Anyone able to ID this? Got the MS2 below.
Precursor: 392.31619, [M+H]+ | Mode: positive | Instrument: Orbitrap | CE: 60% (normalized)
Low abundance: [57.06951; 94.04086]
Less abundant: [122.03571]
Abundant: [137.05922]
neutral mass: 391.3086
precursor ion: C24H42NO3+
formula: C24H41NO3
rdbe: 5
groups: amide, phenol, methoxy, benzene ring, long alkyl chain
smiles: CCCCCCCCCCCCCCCC(=O)NCc1ccc(O)c(OC)c1
name: Palvanil
